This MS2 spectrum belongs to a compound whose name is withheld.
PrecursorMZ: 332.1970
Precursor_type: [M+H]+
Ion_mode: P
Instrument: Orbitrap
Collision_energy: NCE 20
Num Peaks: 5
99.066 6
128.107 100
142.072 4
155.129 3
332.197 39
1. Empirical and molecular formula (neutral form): C18H25N3O3
2. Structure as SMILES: CC1CN(CC(=O)Nc2ccccc2N2CCCC2=O)CCCO1
